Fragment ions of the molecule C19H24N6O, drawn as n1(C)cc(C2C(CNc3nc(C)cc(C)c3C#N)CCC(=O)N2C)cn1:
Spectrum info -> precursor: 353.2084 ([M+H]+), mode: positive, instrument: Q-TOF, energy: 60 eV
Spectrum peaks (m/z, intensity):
163.0871 ... 11 "C9H11N2O+", 160.0878 ... 71 "C9H10N3+", 147.0922 ... 7 "C9H11N2+", 133.0767 ... 100 "C8H9N2+", 131.0611 ... 40 "C8H7N2+", 121.0767 ... 91 "C7H9N2+", 118.0532 ... 9 "C7H6N2+", 106.0653 ... 15 "C7H8N+", 105.0455 ... 12 "C6H5N2+", 104.0503 ... 28 "C7H6N+", 95.0610 ... 15 "C5H7N2+", 94.0657 ... 28 "C6H8N+", 93.0576 ... 8 "C6H7N+", 93.0453 ... 10 "C5H5N2+", 80.0502 ... 12 "C5H6N+", 77.0392 ... 12
